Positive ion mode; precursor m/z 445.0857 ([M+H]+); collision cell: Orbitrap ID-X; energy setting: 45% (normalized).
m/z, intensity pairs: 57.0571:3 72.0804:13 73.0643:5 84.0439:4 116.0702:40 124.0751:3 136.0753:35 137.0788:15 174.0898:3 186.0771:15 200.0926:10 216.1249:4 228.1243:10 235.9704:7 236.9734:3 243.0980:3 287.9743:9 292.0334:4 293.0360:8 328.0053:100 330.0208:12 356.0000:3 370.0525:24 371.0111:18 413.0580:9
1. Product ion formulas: 413.0580 C14H18IN6O+; 371.0111 C11H12IN6O+; 370.0525 C13H17IN5+; 328.0053 C10H11IN5+; 287.9743 C7H7IN5+
2. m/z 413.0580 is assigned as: C14H18IN6O+
3. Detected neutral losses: CH4O (methanol) to 413.0580
4. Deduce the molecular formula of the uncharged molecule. C15H21IN6O2
5. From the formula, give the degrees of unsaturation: 8
6. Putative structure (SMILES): COC(=O)NC(C)CNc1nccc(-c2cn(C(C)C)nc2I)n1
